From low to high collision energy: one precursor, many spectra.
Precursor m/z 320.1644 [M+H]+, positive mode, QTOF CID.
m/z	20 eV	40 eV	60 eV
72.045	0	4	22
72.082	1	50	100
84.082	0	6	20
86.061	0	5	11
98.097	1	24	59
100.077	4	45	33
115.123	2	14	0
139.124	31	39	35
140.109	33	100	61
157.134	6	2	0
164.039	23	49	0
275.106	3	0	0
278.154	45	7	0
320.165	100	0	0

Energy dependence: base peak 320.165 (C13H26N3O4S+) at low CE -> 72.082 (C4H10N+) at high CE.
FRAGMENTS	278.154 C11H24N3O3S+; 164.039 C5H10NO3S+; 140.109 C8H14NO+; 139.124 C8H15N2+; 115.123 C6H15N2+; 100.077 C5H10NO+; 98.097 C6H12N+; 86.061 C4H8NO+
FORMULA	C13H25N3O4S
SMILES	CC(=O)N1CCN(S(=O)(=O)C(C)C(=O)N(C)C)C(C)(C)C1
